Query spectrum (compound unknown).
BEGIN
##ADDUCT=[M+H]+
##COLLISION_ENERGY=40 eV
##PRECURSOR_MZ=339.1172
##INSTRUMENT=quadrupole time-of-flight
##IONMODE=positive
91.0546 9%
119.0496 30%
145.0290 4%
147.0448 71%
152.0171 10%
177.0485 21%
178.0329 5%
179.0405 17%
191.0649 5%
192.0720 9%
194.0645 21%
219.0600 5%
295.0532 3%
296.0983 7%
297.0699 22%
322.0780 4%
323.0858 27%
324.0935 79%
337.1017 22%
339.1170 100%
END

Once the [M+H]+ adduct is accounted for, M = 339.1172 - 1.0073 = 338.1099 Da.
Within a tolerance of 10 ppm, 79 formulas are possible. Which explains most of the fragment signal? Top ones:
C16H19FN2O3S -0.3 ppm, 93%
C10H20FN6O2PS +2.7 ppm, 99%
C19H18N2O2S +3.0 ppm, 100%
C11H14N8O5 +3.6 ppm, 97%
C9H16F2N8O2S +4.2 ppm, 98%
Since C19H18N2O2S explains more fragment intensity than any rival, it was chosen (+3.0 ppm, RDBE 12).
The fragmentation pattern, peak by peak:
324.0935 C18H16N2O2S+, loss of a methyl radical (CH3)
323.0858 C18H15N2O2S+, loss of CH4
297.0699 C16H13N2O2S+, loss of propene (C3H6)
147.0448 C9H7O2+, loss of C10H12N2S
119.0496 C8H7O+, loss of C11H12N2OS
Annotation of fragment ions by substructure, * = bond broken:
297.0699 *c1nc2ccc(NC(=O)c3ccc4c(c3)COC4)cc2s1
147.0448 *C(=O)c1ccc2c(c1)COC2
119.0496 *c1ccc2c(c1)COC2
Match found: C19H18N2O2S / CC(C)c1nc2ccc(NC(=O)c3ccc4c(c3)COC4)cc2s1
